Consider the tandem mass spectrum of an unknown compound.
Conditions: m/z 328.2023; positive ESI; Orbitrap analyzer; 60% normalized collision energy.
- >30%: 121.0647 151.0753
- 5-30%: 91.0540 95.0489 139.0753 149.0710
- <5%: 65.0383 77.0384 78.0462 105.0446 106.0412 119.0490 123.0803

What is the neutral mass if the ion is [M+H]+? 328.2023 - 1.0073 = 327.1950 Da.
Entry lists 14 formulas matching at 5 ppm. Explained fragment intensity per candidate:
C19H25N3O2 +1.1 ppm, 100%
C16H26FN3O3 -2.4 ppm, 100%
C17H30NO3P -4.0 ppm, 97%
Equal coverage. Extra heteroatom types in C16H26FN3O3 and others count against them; C19H25N3O2 stands (+1.1 ppm, RDBE 9).
Assign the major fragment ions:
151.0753 C9H11O2+, loss of C10H15N3
139.0753 C8H11O2+, loss of C11H15N3
121.0647 C8H9O+, loss of C11H17N3O; methoxybenzyl
95.0489 C6H7O+, loss of C13H19N3O
91.0540 C7H7+, loss of C12H19N3O2; benzyl/tropylium
Substructures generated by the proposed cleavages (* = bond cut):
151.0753 *Cc1ccc(OC)cc1OC
139.0753 *c1ccc(OC)cc1OC
Identified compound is 1-(2,4-dimethoxybenzyl)-4-(pyridin-4-ylmethyl)piperazine; C19H25N3O2; COc1ccc(CN2CCN(Cc3ccncc3)CC2)c(OC)c1
